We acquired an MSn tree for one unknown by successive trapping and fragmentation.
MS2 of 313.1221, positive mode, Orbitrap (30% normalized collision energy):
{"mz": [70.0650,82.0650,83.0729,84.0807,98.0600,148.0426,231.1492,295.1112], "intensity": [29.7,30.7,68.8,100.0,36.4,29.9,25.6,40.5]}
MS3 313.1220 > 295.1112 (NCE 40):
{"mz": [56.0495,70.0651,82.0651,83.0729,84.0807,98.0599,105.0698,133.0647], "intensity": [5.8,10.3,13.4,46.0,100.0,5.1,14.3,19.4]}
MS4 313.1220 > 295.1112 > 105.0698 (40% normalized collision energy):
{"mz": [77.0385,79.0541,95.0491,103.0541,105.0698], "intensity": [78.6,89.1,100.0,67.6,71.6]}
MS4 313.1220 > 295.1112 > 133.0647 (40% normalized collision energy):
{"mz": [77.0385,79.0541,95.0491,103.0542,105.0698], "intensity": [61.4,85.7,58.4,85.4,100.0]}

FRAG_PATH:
C14H21N2O4S+ -(H2O)-> C14H19N2O3S+ -(C6H10N2O3S)-> C8H9+
C14H21N2O4S+ -(H2O)-> C14H19N2O3S+ -(C5H10N2O2S)-> C9H9O+
Precursor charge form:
[M+H]+
Which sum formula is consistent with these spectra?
C14H20N2O4S
Top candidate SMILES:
O=C(O)c1cccc(CCNS(=O)(=O)N2CCCCC2)c1
